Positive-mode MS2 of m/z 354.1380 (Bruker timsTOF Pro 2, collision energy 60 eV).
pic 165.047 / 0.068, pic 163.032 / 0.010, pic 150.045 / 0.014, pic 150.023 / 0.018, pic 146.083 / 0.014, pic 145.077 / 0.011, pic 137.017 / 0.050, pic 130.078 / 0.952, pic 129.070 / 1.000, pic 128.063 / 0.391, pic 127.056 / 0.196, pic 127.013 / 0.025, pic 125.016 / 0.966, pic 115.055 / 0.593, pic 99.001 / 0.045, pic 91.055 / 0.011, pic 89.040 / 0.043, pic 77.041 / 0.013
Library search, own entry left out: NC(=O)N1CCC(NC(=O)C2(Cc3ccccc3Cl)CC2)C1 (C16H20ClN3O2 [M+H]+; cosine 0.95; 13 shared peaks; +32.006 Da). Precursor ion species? [M+H]+. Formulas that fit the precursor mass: C10H23N7O3S2 (+1.0 ppm), C20H20ClN3O (+3.5 ppm), C12H23F4NO4S (+6.6 ppm); 65 CHNOPSFCl formulas within 10 ppm. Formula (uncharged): C20H20ClN3O. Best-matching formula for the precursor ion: C20H21ClN3O+. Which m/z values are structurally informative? 125.016 = chlorobenzyl. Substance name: 2-({[(4-chlorophenyl)(cyclopropyl)methyl]amino}methyl)-9-methyl-4H-pyrido[1,2-a]pyrimidin-4-one. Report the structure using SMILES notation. Cc1cccn2c(=O)cc(CNC(c3ccc(Cl)cc3)C3CC3)nc12.
